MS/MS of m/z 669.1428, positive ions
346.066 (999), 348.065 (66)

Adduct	[2M+Na]+
Neutral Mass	323.0762
Formula	C14H17N3O2S2
Instrument	Bruker timsTOF Pro 2
Collision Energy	20 eV
Ccs	233.1
